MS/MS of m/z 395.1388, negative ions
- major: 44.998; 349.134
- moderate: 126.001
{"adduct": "[M+HCOO]-", "neutral_mass": "350.1413", "formula": "C16H22N4O3S", "fragments": "349.134 C16H21N4O3S-, 126.001 C5H4NOS-", "smiles": "CN1CCC(N2CCC(NC(=O)c3ccc(C(N)=O)s3)CC2)C1=O", "instrument": "Orbitrap ID-X", "collision_energy": "NCE 15"}
